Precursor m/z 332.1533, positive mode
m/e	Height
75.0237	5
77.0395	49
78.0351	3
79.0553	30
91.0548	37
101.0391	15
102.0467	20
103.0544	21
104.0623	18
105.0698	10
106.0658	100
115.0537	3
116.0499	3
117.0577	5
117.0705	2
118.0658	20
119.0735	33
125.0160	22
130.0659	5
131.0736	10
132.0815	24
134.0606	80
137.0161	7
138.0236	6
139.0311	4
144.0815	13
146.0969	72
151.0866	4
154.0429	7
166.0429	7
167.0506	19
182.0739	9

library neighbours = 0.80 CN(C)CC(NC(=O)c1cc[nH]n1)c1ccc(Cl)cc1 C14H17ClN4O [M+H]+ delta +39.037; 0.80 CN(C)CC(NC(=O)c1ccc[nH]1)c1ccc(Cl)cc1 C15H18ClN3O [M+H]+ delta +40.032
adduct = [M+H]+
formula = C18H22ClN3O
fragments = 146.0969 C10H12N+; 134.0606 C8H8NO+; 132.0815 C9H10N+; 119.0735 C8H9N+; 106.0658 C7H8N+; 91.0548 C7H7+; 79.0553 C6H7+; 77.0395 C6H5+
groups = amide; tertiary amine; benzene ring; pyridine; aryl chloride
smiles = O=C(Cc1ccc(C)nc1)NC(CN(C)C)c1ccc(Cl)cc1
instrument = Bruker timsTOF Pro 2
collision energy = 60 eV
ccs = 182.0
